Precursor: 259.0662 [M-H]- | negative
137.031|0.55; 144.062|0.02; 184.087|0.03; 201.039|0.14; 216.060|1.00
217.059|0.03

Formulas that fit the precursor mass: C12H12N4OS (+1.1 ppm), C9H18F2O2S2 (+7.1 ppm), C6H17ClN4O3S (+9.6 ppm); 30 CHNOPSFCl formulas within 10 ppm
Which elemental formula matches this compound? C12H12N4OS
Main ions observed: 216.060 C11H10N3S-; 137.031 C7H7NS-
What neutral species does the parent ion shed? CHNO (isocyanic acid) to 216.060
Suggested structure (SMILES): O=C(N)Nc1ccc(Sc2ncccn2)cc1C
Which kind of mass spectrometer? Bruker timsTOF Pro 2
Collision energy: 20/40/60 eV combined
CCS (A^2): 163.2
